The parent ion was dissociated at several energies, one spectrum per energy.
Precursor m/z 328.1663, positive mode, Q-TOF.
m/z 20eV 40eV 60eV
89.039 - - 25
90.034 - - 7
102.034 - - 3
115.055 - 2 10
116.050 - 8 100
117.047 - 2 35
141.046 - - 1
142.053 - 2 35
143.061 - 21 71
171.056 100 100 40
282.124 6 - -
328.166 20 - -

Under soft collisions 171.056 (C10H7N2O+) leads; under hard collisions 116.050 (C8H6N+) leads.
1. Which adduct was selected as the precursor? [M+H]+
2. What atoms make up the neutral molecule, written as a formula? C18H21N3O3
3. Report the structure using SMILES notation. CCOC(=O)C1CCCN(C(=O)c2ccc(-n3cccn3)cc2)C1
